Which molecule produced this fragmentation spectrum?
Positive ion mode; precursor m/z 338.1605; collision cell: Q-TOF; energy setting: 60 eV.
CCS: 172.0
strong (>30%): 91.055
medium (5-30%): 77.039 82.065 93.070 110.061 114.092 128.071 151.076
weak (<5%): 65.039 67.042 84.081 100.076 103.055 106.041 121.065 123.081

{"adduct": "[M+H]+", "neutral_mass": "337.1525", "precursor_ion": "C17H24NO6+", "fragments": "151.076 C9H11O2+, 128.071 C6H10NO2+, 114.092 C6H12NO+, 110.061 C6H8NO+, 93.070 C7H9+, 91.055 C7H7+, 82.065 C5H8N+, 77.039 C6H5+", "diagnostic_ions": "91.055 = benzyl/tropylium, 77.039 = phenyl", "formula": "C17H23NO6", "smiles": "COCC1(C(=O)O)CCCN1C(=O)Cc1c(OC)cccc1OC"}
